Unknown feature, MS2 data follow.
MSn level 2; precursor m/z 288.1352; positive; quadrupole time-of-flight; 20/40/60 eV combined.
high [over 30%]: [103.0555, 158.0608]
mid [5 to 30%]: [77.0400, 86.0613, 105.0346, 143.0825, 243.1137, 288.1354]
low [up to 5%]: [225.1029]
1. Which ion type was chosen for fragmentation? [M+H]+
2. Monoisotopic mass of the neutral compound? 287.1270
3. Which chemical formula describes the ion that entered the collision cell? C15H18N3O3+
4. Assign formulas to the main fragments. 243.1137 C14H15N2O2+, 158.0608 C10H8NO+, 143.0825 C6H11N2O2+, 86.0613 C4H8NO+, 77.0400 C6H5+
5. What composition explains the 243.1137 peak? C14H15N2O2+
6. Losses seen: CH3NO (formamide (or NH3 + CO)) to 243.1137
7. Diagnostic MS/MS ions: 77.0400 = phenyl
8. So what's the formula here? C15H17N3O3
9. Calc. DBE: 9
10. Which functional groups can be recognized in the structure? amide; alcohol; tertiary amine; benzene ring; pyrrolidine
11. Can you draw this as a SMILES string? NC(=O)C1CC(O)CN1Cc1ncc(-c2ccccc2)o1
